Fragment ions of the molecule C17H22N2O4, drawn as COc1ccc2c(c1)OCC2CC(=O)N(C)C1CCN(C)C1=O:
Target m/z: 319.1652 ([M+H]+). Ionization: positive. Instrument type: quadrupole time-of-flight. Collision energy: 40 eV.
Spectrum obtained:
101.1078 (5)
111.0922 (4)
121.0654 (78)
129.1029 (69)
149.0604 (100)
Collision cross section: 168.3
